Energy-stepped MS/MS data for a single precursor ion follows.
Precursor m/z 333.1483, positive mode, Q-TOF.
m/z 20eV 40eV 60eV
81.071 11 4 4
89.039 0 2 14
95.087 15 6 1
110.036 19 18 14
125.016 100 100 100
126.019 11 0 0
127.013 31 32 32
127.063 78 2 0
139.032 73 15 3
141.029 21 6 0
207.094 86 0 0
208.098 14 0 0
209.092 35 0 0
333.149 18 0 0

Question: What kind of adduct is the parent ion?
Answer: [M+H]+
Question: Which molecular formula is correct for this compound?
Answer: C17H21ClN4O
Question: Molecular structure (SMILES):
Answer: c1c(Cl)cccc1C(NC(=O)c1n[nH]nc1C)C1CCCCC1
